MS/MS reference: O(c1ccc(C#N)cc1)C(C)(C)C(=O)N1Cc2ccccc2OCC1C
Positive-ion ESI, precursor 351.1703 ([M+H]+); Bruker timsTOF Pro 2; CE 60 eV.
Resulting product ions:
* 162.0926:100 <C10H12NO+>
* 107.0501:64 <C7H7O+>
* 145.0665:58 <C10H9O+>
* 105.0710:54 <C8H9+>
* 160.0772:37 <C10H10NO+>
* 146.0623:34 <C9H8NO+>
* 133.0656:23 <C9H9O+>
* 147.0686:20 <C9H9NO+>
* 134.0613:19 <C8H8NO+>
* 91.0554:19 <C7H7+>
* 127.0546:14 <C10H7+>
* 115.0556:14 <C9H7+>
* 133.0530:13 <C8H7NO+>
* 77.0398:13 <C6H5+>
* 98.0974:12 <C6H12N+>
* 117.0709:12 <C9H9+>
* 121.0530:11 <C7H7NO+>
* 103.0552:9 <C8H7+>
* 126.0920:9 <C7H12NO+>
* 144.0814:8 <C10H10N+>
CCS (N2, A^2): 185.5
